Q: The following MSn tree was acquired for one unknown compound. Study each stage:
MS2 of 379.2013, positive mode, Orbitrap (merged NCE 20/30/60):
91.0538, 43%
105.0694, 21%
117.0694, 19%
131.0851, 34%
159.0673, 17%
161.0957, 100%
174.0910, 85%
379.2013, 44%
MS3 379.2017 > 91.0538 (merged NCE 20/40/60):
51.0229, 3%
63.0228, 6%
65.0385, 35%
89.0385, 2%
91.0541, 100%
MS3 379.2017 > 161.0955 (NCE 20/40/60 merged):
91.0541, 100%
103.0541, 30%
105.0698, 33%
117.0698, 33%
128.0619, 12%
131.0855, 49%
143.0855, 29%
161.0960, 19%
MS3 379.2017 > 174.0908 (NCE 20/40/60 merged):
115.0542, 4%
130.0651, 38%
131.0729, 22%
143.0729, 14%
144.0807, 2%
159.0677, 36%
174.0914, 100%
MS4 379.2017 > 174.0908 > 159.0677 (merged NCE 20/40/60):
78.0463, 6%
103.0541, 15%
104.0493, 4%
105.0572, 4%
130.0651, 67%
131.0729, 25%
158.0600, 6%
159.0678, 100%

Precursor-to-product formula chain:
C23H27N2O3+ -(C16H20N2O3)-> C7H7+
C23H27N2O3+ -(C12H14N2O2)-> C11H13O+
C23H27N2O3+ -(C12H15NO2)-> C11H12NO+ -(CH3)-> C10H9NO+
Adduct	[M+H]+
Formula	C23H26N2O3
Smiles	COc1ccc2[nH]cc(CCNC(=O)C3(c4ccccc4)CCOCC3)c2c1
